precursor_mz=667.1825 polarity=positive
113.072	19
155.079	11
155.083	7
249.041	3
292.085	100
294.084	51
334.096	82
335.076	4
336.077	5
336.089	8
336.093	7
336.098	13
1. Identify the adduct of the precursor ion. [2M+H]+
2. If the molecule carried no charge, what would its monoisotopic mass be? 333.0880
3. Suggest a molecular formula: C16H16ClN3O3
4. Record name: 1-{4-[5-(3-chlorophenyl)-1,2-oxazole-3-carbonyl]piperazin-1-yl}ethan-1-one
5. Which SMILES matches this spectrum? CC(=O)N1CCN(C(=O)c2cc(-c3cccc(Cl)c3)on2)CC1
6. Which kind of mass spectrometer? Bruker timsTOF Pro 2
7. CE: 40 eV
8. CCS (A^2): 253.2
